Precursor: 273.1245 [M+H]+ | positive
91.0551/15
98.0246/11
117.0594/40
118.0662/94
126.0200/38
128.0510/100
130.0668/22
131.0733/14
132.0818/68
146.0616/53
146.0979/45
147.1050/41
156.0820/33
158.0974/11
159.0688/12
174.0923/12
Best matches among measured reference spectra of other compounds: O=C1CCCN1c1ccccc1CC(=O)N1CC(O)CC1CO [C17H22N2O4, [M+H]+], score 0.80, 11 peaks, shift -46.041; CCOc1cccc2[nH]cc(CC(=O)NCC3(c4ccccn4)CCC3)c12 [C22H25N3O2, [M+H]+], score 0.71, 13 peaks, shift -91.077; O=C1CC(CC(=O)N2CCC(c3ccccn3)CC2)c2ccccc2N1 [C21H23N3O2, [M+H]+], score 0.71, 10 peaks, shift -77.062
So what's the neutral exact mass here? 272.1161
Molecular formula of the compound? C15H16N2O3
Precursor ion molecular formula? C15H17N2O3+
Write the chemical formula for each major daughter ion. 147.1050 C10H13N+; 146.0979 C10H12N+; 146.0616 C9H8NO+; 132.0818 C9H10N+; 128.0510 C9H6N+; 126.0200 C5H4NO3+; 118.0662 C8H8N+; 117.0594 C8H7N+
What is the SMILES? n1oc(C(=O)N2CCc3cccc(CC)c32)cc1OC
Instrument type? Bruker timsTOF Pro 2
CE: 40 eV
